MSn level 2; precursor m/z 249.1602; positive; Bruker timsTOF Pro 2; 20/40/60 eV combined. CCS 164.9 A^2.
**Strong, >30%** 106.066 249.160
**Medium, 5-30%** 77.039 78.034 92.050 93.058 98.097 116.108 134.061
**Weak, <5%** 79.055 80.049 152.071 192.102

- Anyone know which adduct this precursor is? [M+H]+
- What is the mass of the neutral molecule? 248.1525
- Predicted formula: C14H20N2O2
- Looking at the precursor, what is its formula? C14H21N2O2+
- Product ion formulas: 134.061 C8H8NO+, 116.108 C6H14NO+, 106.066 C7H8N+
- Can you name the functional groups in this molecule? amide; pyridine; morpholine
- Structure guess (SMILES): CC1CN(C(=O)CCc2cccnc2)CC(C)O1
- What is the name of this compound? 1-(2,6-dimethylmorpholin-4-yl)-3-(pyridin-3-yl)propan-1-one
